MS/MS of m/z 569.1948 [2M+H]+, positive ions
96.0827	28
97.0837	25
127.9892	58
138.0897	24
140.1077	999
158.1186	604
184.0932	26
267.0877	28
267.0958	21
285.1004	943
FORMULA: C13H17ClN2O3
FRAGMENTS: 285.1004 C13H18ClN2O3+; 158.1186 C8H16NO2+; 140.1077 C8H14NO+; 127.9892 C5H3ClNO+
SMILES: O=C(O)CCC1CCCN(C(=O)c2cc(Cl)c[nH]2)C1
INSTRUMENT: Bruker timsTOF Pro 2
COLLISION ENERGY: 40 eV
CCS: 222.1
